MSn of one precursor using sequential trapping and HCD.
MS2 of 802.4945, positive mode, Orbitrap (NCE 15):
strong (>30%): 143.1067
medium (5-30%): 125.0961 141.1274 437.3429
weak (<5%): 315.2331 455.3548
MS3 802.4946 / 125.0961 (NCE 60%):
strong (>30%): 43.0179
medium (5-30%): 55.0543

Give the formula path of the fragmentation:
C41H72NO14+, minus C33H59NO13 gives C8H13O+
Adduct: [M+NH4]+
Formula: C41H68O14
Name: Astragaloside III
Smiles: CC(C)(O)C1CCC(C)(C2C(O)CC3(C)C4CC(O)C5C(C)(C)C(OC6OCC(O)C(O)C6OC6OC(CO)C(O)C(O)C6O)CCC56CC46CCC23C)O1
